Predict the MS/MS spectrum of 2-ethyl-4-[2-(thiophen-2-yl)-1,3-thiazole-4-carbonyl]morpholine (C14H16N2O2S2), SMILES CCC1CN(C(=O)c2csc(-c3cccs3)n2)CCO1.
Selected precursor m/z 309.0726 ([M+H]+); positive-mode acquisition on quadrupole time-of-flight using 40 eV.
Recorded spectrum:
S (> 30 %)	122.0065, 193.9734 [C8H4NOS2+]
M (5–30 %)	165.9786 [C7H4NS2+], 192.9895 [C8H5N2S2+]
W (≤ 5 %)	211.9840, 237.0154 [C10H9N2OS2+]
CCS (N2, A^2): 168.9
